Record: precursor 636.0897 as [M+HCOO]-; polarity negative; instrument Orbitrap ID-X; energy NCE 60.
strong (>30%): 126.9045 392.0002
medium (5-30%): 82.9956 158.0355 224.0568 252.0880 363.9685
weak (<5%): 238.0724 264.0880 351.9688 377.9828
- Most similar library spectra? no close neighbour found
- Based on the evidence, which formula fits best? C23H26IN7O2S
- Any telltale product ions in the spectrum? 126.9045 = iodide
- Proposed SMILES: O=C(NCCCNc1nc(Nc2cccc(NC(=O)N3CCCC3)c2)ncc1I)c1cccs1
